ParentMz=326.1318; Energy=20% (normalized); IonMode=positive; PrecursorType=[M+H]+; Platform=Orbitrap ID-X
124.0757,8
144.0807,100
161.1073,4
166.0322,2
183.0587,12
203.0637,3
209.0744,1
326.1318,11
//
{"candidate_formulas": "C10H15N9O4 (-0.5 ppm), C18H19N3OS (-1.1 ppm), C14H22ClF2NO3 (-3.4 ppm), C11H16FN9S (+3.6 ppm), C9H19F4N3O5 (-4.8 ppm); 23 CHNOPSFCl formulas within 5 ppm", "formula": "C18H19N3OS", "smiles": "COc1ccc(NC(=S)NCCc2c[nH]c3ccccc23)cc1"}
